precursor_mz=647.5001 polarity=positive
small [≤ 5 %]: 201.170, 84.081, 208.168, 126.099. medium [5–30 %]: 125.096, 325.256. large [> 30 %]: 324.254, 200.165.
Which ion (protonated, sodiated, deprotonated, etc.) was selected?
[2M+H]+
Deduce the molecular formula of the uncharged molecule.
C19H33NO3
What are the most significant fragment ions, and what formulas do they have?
324.254 C19H34NO3+; 200.165 C11H22NO2+; 125.096 C8H13O+; 84.081 C5H10N+
Structure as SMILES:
CC1(C)C(C(=O)N2CCC(OCC3CCCCO3)CC2)C1(C)C
Which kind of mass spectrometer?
Bruker timsTOF Pro 2
Collision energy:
20/40/60 eV combined
Collision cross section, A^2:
276.9
